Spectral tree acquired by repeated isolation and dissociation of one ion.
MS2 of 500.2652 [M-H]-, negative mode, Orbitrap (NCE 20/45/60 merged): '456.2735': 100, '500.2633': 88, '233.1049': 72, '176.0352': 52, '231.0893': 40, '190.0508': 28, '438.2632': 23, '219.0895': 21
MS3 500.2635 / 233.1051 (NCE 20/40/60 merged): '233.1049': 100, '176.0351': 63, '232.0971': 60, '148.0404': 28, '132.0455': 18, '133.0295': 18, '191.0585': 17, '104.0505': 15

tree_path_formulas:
C28H38NO7-, minus C15H23O4 gives C13H15NO3-
- what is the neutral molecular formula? C28H39NO7
- What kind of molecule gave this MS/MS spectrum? Organic acids and derivatives > Carboxylic acids and derivatives > Amino acids, peptides, and analogues
- Predicted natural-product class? Terpenoids > Pseudoalkaloids
- Which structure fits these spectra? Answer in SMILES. CC(C)C(C(=O)O)N1Cc2c(cc(O)c3c2OC2(C3)C(C)CCC3C(C)(C)C(O)C(O)CC32C)C1=O
